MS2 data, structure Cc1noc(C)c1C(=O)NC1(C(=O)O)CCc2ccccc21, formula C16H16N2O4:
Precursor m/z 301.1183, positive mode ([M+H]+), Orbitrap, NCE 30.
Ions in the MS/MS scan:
minor (≤ 5 %): [127.050 [C5H7N2O2+]	121.065 [C8H9O+]	109.039 [C5H5N2O+]	132.081 [C9H10N+]]
intermediate (5–30 %): [161.060 [C10H9O2+]	117.070 [C9H9+]	124.039 [C6H6NO2+]	111.055 [C5H7N2O+]	82.028 [C4H4NO+]]
dominant (> 30 %): [133.065 [C9H9O+]	115.054 [C9H7+]	141.066 [C6H9N2O2+]]
